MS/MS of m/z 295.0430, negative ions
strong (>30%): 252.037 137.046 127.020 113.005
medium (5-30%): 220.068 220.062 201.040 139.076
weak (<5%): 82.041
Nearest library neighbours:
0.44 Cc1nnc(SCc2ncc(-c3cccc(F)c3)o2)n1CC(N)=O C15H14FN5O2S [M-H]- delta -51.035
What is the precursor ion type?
[M-H]-
Determine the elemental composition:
C12H13ClN4OS
Interpreted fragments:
252.037 C11H11ClN3S-; 137.046 C5H5N4O-; 82.041 C3H4N3-
Groups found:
amide, thioether, benzene ring, aryl chloride
Q: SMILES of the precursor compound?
Cc1nnc(SCc2ccc(Cl)cc2)n1CC(N)=O
Instrument:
Bruker timsTOF Pro 2
Which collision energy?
stepped 20/40/60 eV
CCS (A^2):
164.6
